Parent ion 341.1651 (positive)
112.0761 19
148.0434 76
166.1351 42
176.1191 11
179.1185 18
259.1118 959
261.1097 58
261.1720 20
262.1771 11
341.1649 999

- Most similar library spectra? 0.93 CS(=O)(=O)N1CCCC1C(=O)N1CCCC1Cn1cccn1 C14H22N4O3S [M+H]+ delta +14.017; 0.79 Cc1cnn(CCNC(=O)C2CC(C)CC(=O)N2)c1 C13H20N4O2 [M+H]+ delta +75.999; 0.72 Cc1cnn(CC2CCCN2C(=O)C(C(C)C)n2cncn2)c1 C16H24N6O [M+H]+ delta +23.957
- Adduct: [M+H]+
- Possible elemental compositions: C15H24N4O3S (+2.7 ppm), C18H20F4N2 (+4.6 ppm), C11H24N4O8 (-4.7 ppm); 46 CHNOPSFCl formulas within 10 ppm
- Neutral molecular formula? C15H24N4O3S
- Annotated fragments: 259.1118 C11H19N2O3S+, 166.1351 C9H16N3+, 148.0434 C5H10NO2S+
- Loss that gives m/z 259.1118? C4H6N2
- What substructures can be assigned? amide, sulfonamide, pyrrolidine, pyrazole
- Output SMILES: Cc1cnn(CC2CCCN2C(=O)C2CCCN2S(C)(=O)=O)c1
- Which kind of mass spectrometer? Bruker timsTOF Pro 2
- CE: 20 eV
- CCS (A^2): 173.9
